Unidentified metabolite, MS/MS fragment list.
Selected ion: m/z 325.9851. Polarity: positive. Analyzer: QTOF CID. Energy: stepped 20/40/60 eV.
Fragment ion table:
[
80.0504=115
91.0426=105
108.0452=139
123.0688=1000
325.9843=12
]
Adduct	[M+H]+
Formula	C13H12BrNO2S
Smiles	COc1cccc(CS(=O)c2cccc(Br)c2)n1
